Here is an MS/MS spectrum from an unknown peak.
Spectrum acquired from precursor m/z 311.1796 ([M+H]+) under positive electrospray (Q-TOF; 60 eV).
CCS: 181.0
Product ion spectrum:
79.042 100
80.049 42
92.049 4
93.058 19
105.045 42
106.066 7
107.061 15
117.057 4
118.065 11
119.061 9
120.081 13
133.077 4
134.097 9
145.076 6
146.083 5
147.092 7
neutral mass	310.1715
precursor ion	C16H27N2O2S+
fragments	134.097 C9H12N+, 120.081 C8H10N+, 118.065 C8H8N+, 107.061 C6H7N2+, 105.045 C6H5N2+, 93.058 C6H7N+, 80.049 C5H6N+, 79.042 C5H5N+
formula	C16H26N2O2S
rdbe	5
groups	sulfonamide; pyridine
smiles	CCC(CC)CS(=O)(=O)N1CC(C)(C)C1c1ccncc1
